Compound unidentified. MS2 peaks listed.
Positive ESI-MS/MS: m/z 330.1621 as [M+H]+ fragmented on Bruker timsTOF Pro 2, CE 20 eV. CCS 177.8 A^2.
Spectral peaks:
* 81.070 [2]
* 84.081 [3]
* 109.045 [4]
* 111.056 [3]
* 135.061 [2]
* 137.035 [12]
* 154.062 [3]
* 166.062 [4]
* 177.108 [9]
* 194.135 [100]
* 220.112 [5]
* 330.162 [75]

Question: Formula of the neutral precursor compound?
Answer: C18H20FN3O2
Question: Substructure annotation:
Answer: amide; benzene ring; pyrrolidine; aryl fluoride
Question: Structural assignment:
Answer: C1CCC(C)(Cc2cccc(F)c2)N1C(=O)c1cc(C(N)=O)c[nH]1
